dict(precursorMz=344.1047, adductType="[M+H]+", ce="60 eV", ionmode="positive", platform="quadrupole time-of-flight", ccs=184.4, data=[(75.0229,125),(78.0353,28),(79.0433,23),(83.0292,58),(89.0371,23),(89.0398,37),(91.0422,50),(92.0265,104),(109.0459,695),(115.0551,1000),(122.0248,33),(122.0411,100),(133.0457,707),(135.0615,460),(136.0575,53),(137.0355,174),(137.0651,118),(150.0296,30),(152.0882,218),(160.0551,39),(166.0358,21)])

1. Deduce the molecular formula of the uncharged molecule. C17H14FN3O4
2. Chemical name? N-[1-(3-fluorophenyl)cyclopropyl]-N'-(3-nitrophenyl)ethanediamide
3. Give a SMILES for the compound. c1([N+](=O)[O-])cccc(NC(=O)C(=O)NC2(c3cccc(F)c3)CC2)c1
